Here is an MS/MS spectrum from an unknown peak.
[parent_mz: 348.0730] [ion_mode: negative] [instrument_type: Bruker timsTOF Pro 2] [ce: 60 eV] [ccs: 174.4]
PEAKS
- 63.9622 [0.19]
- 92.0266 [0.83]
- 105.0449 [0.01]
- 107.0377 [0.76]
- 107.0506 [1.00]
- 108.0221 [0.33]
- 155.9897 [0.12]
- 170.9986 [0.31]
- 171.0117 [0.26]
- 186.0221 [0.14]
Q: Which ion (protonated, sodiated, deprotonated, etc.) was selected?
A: [M-H]-
Q: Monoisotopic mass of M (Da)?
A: 349.0796
Q: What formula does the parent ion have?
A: C14H16F2NO5S-
Q: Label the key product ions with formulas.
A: 171.0117 C7H7O3S-, 108.0221 C6H4O2-, 107.0506 C7H7O-, 107.0377 C6H5NO-, 92.0266 C6H4O-, 63.9622 O2S-
Q: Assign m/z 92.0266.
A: C6H4O-
Q: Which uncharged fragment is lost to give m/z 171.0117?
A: C7H9F2NO2
Q: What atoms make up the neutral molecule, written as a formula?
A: C14H17F2NO5S
Q: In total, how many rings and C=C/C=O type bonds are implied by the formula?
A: 6
Q: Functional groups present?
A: carboxylic acid; methoxy; sulfonamide; benzene ring
Q: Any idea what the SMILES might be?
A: c1cc(OC)ccc1S(=O)(=O)NC1(C(=O)O)CCC(F)(F)CC1
